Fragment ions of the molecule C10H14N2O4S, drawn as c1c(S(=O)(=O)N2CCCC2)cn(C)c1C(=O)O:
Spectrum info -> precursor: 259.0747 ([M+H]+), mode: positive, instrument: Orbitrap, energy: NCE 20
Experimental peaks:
m/z        int
---------------------
259.0746   37
218.0613   6
188.0013   100
140.0343   5
108.0444   3
70.0651    37
